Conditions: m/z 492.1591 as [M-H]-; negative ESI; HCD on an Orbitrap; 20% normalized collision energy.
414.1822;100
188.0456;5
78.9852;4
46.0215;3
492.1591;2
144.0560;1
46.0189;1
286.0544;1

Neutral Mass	493.1671
Formula	C26H27N3O5S
Smiles	C(=O)(c1ccccc1NC(=O)c1ccccc1N(Cc1ccccc1)S(C)(=O)=O)N1CCOCC1
